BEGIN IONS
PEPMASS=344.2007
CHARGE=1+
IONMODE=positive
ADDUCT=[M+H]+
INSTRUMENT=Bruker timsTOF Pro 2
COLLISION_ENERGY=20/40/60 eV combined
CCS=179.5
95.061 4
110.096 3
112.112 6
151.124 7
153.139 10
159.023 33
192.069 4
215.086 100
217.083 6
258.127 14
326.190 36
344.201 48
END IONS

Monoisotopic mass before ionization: 343.1930. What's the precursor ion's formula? C16H30N3O3S+. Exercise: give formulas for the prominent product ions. 326.190 C16H28N3O2S+, 258.127 C11H20N3O2S+, 215.086 C9H15N2O2S+, 153.139 C9H17N2+, 151.124 C9H15N2+. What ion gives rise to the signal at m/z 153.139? C9H17N2+. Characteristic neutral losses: H2O (water) to 326.190. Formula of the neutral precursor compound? C16H29N3O3S. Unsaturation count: 4. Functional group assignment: alcohol; sulfonamide; piperidine; pyrazole. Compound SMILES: Cc1nn(CC(C)C)c(C)c1S(=O)(=O)N1CCCC(C(C)O)C1. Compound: 1-(1-{[3,5-dimethyl-1-(2-methylpropyl)-1H-pyrazol-4-yl]sulfonyl}piperidin-3-yl)ethan-1-ol.
